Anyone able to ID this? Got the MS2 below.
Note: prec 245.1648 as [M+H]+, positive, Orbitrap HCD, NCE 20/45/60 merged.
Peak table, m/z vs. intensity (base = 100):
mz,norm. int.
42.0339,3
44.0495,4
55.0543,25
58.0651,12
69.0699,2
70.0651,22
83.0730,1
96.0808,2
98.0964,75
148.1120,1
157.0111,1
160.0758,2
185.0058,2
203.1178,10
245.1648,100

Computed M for [M+H]+: 245.1648 - 1.0073 = 244.1575
Only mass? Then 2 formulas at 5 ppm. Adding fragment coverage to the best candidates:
C15H20N2O -0.2 ppm, 98%
C12H21FN2O2 -4.8 ppm, 90%
Chosen: C15H20N2O. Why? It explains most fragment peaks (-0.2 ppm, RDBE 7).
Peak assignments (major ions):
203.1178 C12H15N2O+, loss of C3H6
98.0964 C6H12N+, loss of C9H9NO
70.0651 C4H8N+, loss of C11H13NO
58.0651 C3H8N+, loss of C12H13NO
55.0543 C4H7+, loss of C11H14N2O
44.0495 C2H6N+, loss of C13H15NO
Substructures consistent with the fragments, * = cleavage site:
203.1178 *CN1CC2CC(C1)c1cccc(=O)n1C2
98.0964 *CN(C*)CCC=C
70.0651 *N(*)CCC=C
55.0543 *CCC=C
Taken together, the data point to Rhombifoline (C15H20N2O; C=CCCN1CC2CC(C1)c1cccc(=O)n1C2).
What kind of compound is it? Alkaloids and derivatives > Lupin alkaloids
